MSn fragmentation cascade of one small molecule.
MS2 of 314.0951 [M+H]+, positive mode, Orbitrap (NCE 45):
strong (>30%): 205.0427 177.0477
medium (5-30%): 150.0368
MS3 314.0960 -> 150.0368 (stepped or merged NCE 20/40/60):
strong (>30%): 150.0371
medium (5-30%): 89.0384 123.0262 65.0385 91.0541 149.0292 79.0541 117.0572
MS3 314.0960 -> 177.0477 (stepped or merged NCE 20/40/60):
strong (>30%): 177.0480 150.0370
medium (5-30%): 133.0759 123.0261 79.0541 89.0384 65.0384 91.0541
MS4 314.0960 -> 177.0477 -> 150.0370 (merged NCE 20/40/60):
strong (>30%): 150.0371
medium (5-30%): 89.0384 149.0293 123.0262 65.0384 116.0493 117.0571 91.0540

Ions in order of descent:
C16H16N3O2S+ -(C7H7NO2)-> C9H9N2S+ -(CHN)-> C8H8NS+
MolecularFormula: C16H15N3O2S. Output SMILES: Cc1cc(C)c2c(N)c(C(=O)Nc3cccc(O)c3)sc2n1.
